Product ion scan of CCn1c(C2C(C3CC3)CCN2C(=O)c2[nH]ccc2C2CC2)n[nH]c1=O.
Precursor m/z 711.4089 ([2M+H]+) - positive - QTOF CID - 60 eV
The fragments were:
mz_values = { 106.0659, 110.0975, 114.0673, 134.0612, 136.0762, 194.1280, 206.1298, 223.1564, 249.1348 };
intensity_values = { 47.2, 68.4, 10.5, 41.5, 3.9, 2.5, 5.0, 100.0, 4.8 };
assignment = ["C7H8N+", "C7H12N+", "C4H8N3O+", "C8H8NO+", "C8H10NO+", "C10H16N3O+", "C11H16N3O+", "C11H19N4O+", "C12H17N4O2+"]
